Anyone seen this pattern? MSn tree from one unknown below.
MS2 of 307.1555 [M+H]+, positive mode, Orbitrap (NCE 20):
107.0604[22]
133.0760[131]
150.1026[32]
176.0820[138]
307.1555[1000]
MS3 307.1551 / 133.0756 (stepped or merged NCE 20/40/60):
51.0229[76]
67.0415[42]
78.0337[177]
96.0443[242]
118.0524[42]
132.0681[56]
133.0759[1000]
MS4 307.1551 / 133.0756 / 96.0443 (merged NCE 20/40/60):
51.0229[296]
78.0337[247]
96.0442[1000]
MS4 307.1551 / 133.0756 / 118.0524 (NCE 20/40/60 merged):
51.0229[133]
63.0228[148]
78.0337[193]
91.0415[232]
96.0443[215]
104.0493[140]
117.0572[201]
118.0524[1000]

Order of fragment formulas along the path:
C18H19N4O+, minus C10H10N2O gives C8H9N2+, minus CH3 gives C7H6N2+
formula	C18H18N4O
smiles	O=C(Cc1c[nH]c2ccccc12)NC1CN(c2ccccn2)C1
name	2-(1H-indol-3-yl)-N-[1-(pyridin-2-yl)azetidin-3-yl]acetamide
